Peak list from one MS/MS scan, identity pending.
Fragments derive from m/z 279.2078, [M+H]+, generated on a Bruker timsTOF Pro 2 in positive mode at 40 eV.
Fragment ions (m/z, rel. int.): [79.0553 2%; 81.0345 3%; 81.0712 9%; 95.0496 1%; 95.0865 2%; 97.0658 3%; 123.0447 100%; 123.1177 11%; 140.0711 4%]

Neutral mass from [M+H]+: 279.2078 - 1.0073 = 278.2005 Da.
Note: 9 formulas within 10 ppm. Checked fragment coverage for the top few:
C9H26N8S +1.5 ppm, 98%
C16H26N2O2 +3.9 ppm, 100%
C11H27ClN6 +7.0 ppm, 77%
C11H24F2N6 -9.1 ppm, 19%
C9H23FN8O +9.5 ppm, 97%
C16H26N2O2 (+3.9 ppm, RDBE 5) gives the best fit to the product ions.
Going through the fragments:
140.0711 C7H10NO2+, loss of C9H17N
123.1177 C9H15+, loss of C7H12N2O2
123.0447 C7H7O2+, loss of C9H20N2
97.0658 C6H9O+, loss of C10H18N2O
81.0712 C6H9+, loss of C10H18N2O2
81.0345 C5H5O+, loss of C11H22N2O
Verdict: Cc1cc(C(=O)NC2CC(C)(C)NC(C)(C)C2)c(C)o1 (formula C16H26N2O2).
